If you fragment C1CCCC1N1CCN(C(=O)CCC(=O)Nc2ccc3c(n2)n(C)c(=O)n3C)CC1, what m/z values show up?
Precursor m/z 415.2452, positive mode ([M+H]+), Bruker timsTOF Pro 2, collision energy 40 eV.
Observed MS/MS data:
[237.1607:100] (C13H21N2O2+),
[209.1655:27] (C12H21N2O+),
[261.0988:7] (C12H13N4O3+),
[169.0980:6] (C8H13N2O2+),
[126.0557:5] (C6H8NO2+),
[153.1394:5] (C9H17N2+),
[233.1041:5] (C11H13N4O2+),
[155.1547:4] (C9H19N2+),
[141.1027:3] (C7H13N2O+),
[215.0937:3] (C11H11N4O+),
[166.1233:2] (C10H16NO+),
[178.1471:2] (C11H18N2+)
Collision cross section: 196.2
